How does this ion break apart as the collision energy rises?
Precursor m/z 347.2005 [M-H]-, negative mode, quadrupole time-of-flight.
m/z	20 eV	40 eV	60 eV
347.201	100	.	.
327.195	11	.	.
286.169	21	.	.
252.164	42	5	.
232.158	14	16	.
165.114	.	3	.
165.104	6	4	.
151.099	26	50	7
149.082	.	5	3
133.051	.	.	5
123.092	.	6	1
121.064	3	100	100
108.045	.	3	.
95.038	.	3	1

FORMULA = C17H25FN6O
SMILES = Cc1cc(CN2CC(F)CC2CN(C)Cc2nc(C3CC3)n[nH]2)on1
